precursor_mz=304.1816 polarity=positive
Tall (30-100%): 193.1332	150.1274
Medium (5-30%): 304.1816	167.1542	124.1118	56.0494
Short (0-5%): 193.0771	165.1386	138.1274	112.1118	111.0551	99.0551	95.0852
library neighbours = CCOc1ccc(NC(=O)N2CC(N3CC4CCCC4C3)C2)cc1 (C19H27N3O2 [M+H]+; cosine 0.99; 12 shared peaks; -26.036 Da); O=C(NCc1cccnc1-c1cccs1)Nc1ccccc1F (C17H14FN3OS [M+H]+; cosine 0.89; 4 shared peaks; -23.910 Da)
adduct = [M+H]+
neutral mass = 303.1747
formula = C17H22FN3O
precursor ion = C17H23FN3O+
fragments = 193.1332 C11H17N2O+; 150.1274 C10H16N+; 124.1118 C8H14N+
smiles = O=C(Nc1ccccc1F)N1CC(N2CC3CCCC3C2)C1
instrument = Orbitrap ID-X
collision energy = NCE 30%
